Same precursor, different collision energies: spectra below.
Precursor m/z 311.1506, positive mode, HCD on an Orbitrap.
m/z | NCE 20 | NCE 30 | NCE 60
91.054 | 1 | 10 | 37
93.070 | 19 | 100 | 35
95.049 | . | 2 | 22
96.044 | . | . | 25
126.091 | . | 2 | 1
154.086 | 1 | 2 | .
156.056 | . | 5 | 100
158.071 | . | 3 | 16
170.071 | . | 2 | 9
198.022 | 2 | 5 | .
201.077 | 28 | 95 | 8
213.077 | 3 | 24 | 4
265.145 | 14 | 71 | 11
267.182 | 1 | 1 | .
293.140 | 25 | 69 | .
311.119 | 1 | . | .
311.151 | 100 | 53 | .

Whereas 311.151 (C17H19N4O2+) is the most intense fragment under gentle conditions, 156.056 (C9H6N3+) prevails under harsh ones.
adduct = [M+H]+
fragments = 293.140 C17H17N4O+; 265.145 C16H17N4+; 213.077 C11H9N4O+; 201.077 C10H9N4O+; 158.071 C9H8N3+; 156.056 C9H6N3+; 96.044 C5H6NO+; 95.049 C6H7O+
formula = C17H18N4O2
smiles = O=C(c1ccnc(-c2ccccn2)n1)N1CCC2CCC(O)C21
